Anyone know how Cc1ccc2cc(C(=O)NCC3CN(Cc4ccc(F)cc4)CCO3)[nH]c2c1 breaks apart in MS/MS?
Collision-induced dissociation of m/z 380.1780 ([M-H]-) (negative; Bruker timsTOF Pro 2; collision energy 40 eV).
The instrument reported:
- major, >30%: 130.067 [C9H8N-]	211.088 [C13H11N2O-]
- moderate, 5-30%: 129.058 [C9H7N-]	184.077 [C12H10NO-]	213.103 [C13H13N2O-]	380.177 [C22H23FN3O2-]
- minor, <5%: 148.056 [C9H7FN-]	173.071 [C10H9N2O-]
CCS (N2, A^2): 194.7
